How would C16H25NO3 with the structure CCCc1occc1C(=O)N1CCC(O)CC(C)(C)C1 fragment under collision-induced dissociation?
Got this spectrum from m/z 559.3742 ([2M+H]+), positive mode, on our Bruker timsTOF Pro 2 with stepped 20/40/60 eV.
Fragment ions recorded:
<peaks>
<p mz="126.127" intensity="33" assignment="C8H16N+"/>
<p mz="137.061" intensity="283" assignment="C8H9O2+"/>
<p mz="262.180" intensity="56" assignment="C16H24NO2+"/>
<p mz="280.191" intensity="1000" assignment="C16H26NO3+"/>
</peaks>
CCS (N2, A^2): 235.5
